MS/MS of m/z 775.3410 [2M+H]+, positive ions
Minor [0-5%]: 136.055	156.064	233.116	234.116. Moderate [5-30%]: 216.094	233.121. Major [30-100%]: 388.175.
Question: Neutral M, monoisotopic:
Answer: 387.1671
Question: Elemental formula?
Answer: C20H20F3N5
Question: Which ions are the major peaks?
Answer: 388.175 C20H21F3N5+; 233.121 C12H14FN4+; 216.094 C12H11FN3+; 156.064 C8H8F2N+; 136.055 C8H7FN+
Question: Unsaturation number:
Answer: 12
Question: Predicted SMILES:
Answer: CC(NC1CCc2nnc(-c3ccc(F)cc3)n2C1)c1ccc(C(F)F)nc1
Question: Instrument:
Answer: Bruker timsTOF Pro 2
Question: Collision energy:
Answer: 20/40/60 eV combined
Question: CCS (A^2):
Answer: 256.6
